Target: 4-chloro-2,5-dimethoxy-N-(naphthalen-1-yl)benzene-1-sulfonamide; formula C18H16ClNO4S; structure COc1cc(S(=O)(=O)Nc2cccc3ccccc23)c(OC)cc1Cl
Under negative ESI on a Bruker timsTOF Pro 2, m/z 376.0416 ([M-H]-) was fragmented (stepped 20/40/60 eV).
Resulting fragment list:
m=140.050 h=6
m=141.058 h=4
m=142.066 h=16
m=154.990 h=3
m=170.985 h=3
m=190.066 h=4
m=218.061 h=9
m=246.057 h=14
m=265.031 h=2
m=266.038 h=3
m=282.034 h=37
m=297.057 h=4
m=330.001 h=7
m=376.042 h=100
Ion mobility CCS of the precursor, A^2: 182.2
